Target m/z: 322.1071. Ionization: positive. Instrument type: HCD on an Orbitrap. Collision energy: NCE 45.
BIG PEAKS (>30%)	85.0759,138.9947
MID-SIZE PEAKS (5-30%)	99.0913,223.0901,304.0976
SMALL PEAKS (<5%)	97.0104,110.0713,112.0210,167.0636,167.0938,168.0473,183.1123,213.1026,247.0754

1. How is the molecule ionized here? [M+H]+
2. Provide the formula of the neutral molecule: C14H16ClN5O2
3. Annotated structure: COc1nc(CNC(=O)c2ccccc2Cl)nc(N(C)C)n1
